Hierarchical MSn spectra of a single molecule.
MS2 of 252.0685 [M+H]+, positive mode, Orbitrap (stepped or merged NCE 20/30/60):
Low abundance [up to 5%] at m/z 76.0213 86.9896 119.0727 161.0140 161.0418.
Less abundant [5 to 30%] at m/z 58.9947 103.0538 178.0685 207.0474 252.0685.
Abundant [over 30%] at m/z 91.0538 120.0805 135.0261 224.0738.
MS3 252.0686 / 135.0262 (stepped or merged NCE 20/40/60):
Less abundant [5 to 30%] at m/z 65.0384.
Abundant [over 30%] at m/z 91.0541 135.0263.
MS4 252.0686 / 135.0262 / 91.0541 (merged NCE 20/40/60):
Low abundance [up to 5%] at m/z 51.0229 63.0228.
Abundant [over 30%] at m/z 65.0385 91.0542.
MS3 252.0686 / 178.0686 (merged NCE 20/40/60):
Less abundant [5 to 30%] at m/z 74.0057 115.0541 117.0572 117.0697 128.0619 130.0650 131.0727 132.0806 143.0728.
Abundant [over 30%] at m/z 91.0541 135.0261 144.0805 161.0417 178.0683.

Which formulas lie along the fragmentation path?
C12H14NO3S+, minus C4H7NO3 gives C8H7S+, minus CS gives C7H7+
C12H14NO3S+, minus C2H2O3 gives C10H12NS+
Write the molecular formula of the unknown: C12H13NO3S. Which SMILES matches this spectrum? O=C(O)C1CSC(Cc2ccccc2)C(=O)N1.
